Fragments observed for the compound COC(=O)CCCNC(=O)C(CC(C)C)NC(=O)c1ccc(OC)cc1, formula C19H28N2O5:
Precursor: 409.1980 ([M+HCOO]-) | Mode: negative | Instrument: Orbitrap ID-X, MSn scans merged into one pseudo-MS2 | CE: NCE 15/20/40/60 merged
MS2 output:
m/z,Abundance,Ion
44.9976,119,CHO2-
84.0448,160,C4H6NO-
92.0264,227,C6H4O-
118.0295,627,C7H4NO-
120.0212,262,C7H4O2-
188.0344,496,C10H6NO3-
231.0889,999,
246.1125,378,C14H16NO3-
363.1920,52,C19H27N2O5-
